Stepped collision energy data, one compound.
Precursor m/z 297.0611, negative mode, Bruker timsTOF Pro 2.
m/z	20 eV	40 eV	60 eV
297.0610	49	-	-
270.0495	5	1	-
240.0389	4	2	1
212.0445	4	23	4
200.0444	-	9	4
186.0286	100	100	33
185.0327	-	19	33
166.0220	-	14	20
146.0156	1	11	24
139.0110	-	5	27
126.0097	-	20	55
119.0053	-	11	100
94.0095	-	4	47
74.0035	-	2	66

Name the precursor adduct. [M-H]-
Assign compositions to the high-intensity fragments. 212.0445 C9H5F3N3-; 186.0286 C7H3F3N3-; 185.0327 C8H4F3N2-; 166.0220 C7H2F2N3-; 146.0156 C7HFN3-; 139.0110 C6HF2N2-
Formula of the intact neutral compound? C12H9F3N4O2
Translate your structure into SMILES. CN1C(=O)CC(Nc2ccc(C(F)(F)F)c(C#N)n2)C1=O
Best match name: 6-[(1-methyl-2,5-dioxopyrrolidin-3-yl)amino]-3-(trifluoromethyl)pyridine-2-carbonitrile
